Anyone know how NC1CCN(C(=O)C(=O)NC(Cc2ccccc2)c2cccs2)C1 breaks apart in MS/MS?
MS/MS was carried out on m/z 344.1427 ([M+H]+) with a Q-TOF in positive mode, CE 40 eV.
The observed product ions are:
{85.041, 0.02} [C3H5N2O+]
{113.073, 0.06} [C5H9N2O+]
{128.063, 0.07}
{141.071, 0.14}
{142.070, 0.02}
{152.063, 0.03}
{153.071, 1.00}
{154.078, 0.47}
{158.087, 0.03}
{158.092, 0.05} [C6H12N3O2+]
{172.033, 0.06}
{185.042, 0.04} [C12H9S+]
{187.058, 0.55} [C12H11S+]
Collision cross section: 249.9
